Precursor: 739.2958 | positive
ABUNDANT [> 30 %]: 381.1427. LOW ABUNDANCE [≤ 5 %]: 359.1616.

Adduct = [2M+Na]+
Formula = C19H22N2O5
Instrument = Bruker timsTOF Pro 2
Collision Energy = 20 eV
Ccs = 258.6
